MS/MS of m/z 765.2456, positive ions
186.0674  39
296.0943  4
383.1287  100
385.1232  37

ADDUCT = [2M+H]+
NEUTRAL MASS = 382.1197
FORMULA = C20H19ClN4O2
SMILES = Cn1cnc(-c2ccc(C(=O)N3CCOC(c4ccccc4Cl)C3)cc2)n1
INSTRUMENT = Bruker timsTOF Pro 2
COLLISION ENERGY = 40 eV
CCS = 280.5
